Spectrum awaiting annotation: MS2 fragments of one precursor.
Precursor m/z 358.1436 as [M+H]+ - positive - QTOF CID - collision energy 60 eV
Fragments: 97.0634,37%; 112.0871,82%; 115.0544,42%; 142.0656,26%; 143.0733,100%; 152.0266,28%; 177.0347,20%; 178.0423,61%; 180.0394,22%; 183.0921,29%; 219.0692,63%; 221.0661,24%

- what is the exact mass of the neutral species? 357.1356
- Precursor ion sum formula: C18H21ClN5O+
- Top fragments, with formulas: 219.0692 C12H12ClN2+; 183.0921 C12H11N2+; 112.0871 C5H10N3+
- Identify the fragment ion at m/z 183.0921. C12H11N2+
- What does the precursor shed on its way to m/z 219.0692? C6H9N3O
- Which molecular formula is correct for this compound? C18H20ClN5O
- Anyone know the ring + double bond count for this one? 11
- What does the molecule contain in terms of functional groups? amide, benzene ring, pyrazole, aryl chloride
- Structure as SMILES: Cc1cc(NC(=O)Cc2c(C)nn(-c3ccc(Cl)cc3)c2C)n(C)n1
